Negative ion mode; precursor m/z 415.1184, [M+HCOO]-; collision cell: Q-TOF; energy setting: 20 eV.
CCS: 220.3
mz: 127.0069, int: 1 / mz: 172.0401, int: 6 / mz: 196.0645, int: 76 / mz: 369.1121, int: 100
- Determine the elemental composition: C19H19ClN4O2
- Which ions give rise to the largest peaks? 369.1121 C19H18ClN4O2-, 196.0645 C9H11ClN3-, 172.0401 C10H6NO2-
- Which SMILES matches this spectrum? O=C(NCc1cc2ccccc2o1)N1CCN(c2ccc(Cl)cn2)CC1
